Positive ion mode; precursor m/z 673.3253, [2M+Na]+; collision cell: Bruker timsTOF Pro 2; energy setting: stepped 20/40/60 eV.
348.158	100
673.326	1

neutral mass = 325.1678
formula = C20H23NO3
precursor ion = C40H46N2NaO6+
